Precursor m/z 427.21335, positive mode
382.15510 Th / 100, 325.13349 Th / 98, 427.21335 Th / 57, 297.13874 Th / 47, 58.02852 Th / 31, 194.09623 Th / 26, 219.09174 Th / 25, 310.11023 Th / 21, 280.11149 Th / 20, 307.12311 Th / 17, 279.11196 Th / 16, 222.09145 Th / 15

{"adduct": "[M+H]+", "formula": "C26H26N4O2", "fragments": "382.15510 C24H20N3O2+; 325.13349 C22H17N2O+; 297.13874 C21H17N2+", "rdbe": "16", "smiles": "CNC(=O)c1ccc2c(C(=Nc3cccc(CN(C)C)c3)c3ccccc3)c(O)[nH]c2c1", "name": "MEK inhibitor", "instrument": "Orbitrap ID-X, MSn scans merged into one pseudo-MS2", "collision_energy": "stepped or merged NCE 20/30/40/60"}
